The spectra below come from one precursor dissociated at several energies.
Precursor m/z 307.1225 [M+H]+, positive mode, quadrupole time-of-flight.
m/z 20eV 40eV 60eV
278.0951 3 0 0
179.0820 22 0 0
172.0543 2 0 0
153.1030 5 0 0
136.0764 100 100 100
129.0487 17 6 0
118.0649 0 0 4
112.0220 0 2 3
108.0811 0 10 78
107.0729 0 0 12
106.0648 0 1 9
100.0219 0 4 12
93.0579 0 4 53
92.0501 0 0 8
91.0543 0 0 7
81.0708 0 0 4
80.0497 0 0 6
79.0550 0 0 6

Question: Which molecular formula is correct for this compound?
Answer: C14H18N4O2S
Question: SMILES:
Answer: Cc1cc(C)c(CNC(=O)NCc2cnc(C)s2)c(=O)[nH]1
